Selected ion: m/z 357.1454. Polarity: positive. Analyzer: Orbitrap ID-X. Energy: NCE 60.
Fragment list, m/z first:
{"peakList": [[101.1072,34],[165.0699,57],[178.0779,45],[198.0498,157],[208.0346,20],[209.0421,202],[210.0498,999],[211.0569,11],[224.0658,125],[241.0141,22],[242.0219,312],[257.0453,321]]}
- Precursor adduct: [M+H]+
- Loss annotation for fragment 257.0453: C5H12N2
- Based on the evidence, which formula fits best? C20H24N2S2
- Structural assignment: CSc1ccc2c(c1)C(N1CCN(C)CC1)Cc1ccccc1S2
